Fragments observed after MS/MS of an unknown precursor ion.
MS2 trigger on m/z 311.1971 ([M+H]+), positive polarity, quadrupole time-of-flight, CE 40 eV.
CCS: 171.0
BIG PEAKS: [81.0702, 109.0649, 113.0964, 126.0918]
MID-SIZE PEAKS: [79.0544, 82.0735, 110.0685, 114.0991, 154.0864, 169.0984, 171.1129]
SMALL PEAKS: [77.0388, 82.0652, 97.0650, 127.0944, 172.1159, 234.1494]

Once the [M+H]+ adduct is accounted for, M = 311.1971 - 1.0073 = 310.1898 Da.
10 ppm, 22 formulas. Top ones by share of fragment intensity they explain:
C9H26N8O2S -0.4 ppm, 69%
C16H26N2O4 +1.8 ppm, 92%
C14H23FN6O -6.2 ppm, 82%
Since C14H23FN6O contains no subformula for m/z 169.0984, and C16H26N2O4 yields C8H13N2O2+, the latter is preferred.
Fragment-based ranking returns C16H26N2O4; error = +1.8 ppm, RDBE = 5.
Top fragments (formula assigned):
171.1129 C8H15N2O2+, loss of C8H12O2
169.0984 C8H13N2O2+, loss of C8H14O2
154.0864 C8H12NO2+, loss of C8H15NO2
126.0918 C7H12NO+, loss of C9H15NO3
113.0964 C7H13O+, loss of C9H14N2O3
109.0649 C7H9O+, loss of C9H18N2O3
97.0650 C6H9O+, loss of C10H18N2O3
81.0702 C6H9+, loss of C10H18N2O4
79.0544 C6H7+, loss of C10H20N2O4
Annotated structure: (3aR,7aR)-2-(1-methoxycyclohexanecarbonyl)-octahydropyrano[3,4-c]pyrrole-7a-carboxamide (C16H26N2O4), C1CCCCC1(OC)C(=O)N1CC2COCCC2(C(N)=O)C1
